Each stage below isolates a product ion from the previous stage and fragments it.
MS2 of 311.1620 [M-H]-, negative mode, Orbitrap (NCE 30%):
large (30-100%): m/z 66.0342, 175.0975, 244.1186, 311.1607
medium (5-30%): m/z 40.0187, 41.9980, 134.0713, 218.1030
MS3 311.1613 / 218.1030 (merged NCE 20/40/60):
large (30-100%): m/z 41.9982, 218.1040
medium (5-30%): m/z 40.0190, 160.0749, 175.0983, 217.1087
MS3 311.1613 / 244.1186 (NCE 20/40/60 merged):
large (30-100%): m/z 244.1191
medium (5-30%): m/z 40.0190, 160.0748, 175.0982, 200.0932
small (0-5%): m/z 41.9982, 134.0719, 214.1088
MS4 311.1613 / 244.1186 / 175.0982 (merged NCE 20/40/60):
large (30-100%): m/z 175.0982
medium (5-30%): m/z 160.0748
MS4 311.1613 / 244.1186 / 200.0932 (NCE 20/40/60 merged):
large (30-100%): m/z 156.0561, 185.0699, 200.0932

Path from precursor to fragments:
C16H19N6O-, minus C6H7N gives C10H12N5O-
C16H19N6O-, minus C4H5N gives C12H14N5O-, minus C3H3NO gives C9H11N4-
C16H19N6O-, minus C4H5N gives C12H14N5O-, minus C2H4O gives C10H10N5-
{"formula": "C16H20N6O", "smiles": "Cc1nn(C)c(C)c1-c1cc(C(=O)NCCn2cccc2)[nH]n1"}
